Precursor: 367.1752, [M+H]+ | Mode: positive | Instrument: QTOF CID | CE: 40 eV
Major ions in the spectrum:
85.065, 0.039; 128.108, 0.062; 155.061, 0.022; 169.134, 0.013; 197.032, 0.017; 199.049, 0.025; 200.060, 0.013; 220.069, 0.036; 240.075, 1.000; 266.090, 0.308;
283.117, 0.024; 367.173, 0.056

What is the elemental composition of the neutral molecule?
C18H21F3N4O
What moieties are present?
tertiary amine, aniline nitrogen, benzene ring, piperazine, pyrimidine, trifluoromethyl
Give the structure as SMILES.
FC(F)(F)c1nc(N2CCN(CC3CCCO3)CC2)c2ccccc2n1
